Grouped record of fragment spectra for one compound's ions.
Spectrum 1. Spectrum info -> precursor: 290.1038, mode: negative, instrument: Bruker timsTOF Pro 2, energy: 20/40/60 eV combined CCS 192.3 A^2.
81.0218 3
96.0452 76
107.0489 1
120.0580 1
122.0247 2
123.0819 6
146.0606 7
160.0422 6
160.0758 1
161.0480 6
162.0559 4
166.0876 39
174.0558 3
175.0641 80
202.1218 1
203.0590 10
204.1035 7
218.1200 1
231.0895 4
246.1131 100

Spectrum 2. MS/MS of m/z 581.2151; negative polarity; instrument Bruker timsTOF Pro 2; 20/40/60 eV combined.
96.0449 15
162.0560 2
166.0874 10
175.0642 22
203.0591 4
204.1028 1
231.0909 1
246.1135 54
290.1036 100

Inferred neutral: 291.1111 from 290.1038 as [M-H]-; 291.1112 from 581.2151 as [2M-H]-
State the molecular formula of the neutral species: C15H17NO5. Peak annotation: from the [M-H]- precursor, 246.1131 C14H16NO3-; 203.0590 C11H9NO3-; 175.0641 C10H9NO2-; 166.0876 C9H12NO2-; 96.0452 C5H6NO-. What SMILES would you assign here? C(NC(=O)c1cc(C(C)C)oc1C)c1ccc(C(=O)O)o1.
